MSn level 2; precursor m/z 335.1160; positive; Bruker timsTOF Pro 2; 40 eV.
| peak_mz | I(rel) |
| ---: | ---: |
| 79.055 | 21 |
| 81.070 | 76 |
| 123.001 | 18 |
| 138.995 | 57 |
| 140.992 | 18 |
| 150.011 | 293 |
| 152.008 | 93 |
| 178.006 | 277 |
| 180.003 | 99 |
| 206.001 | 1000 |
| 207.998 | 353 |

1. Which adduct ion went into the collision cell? [M+H]+
2. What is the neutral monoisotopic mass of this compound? 334.1084
3. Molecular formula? C17H19ClN2O3
4. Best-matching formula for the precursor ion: C17H20ClN2O3+
5. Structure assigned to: 5-(2-chlorophenyl)-N-[(2-methoxycyclopentyl)methyl]-1,3-oxazole-4-carboxamide
6. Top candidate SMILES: COC1CCCC1CNC(=O)c1ncoc1-c1ccccc1Cl
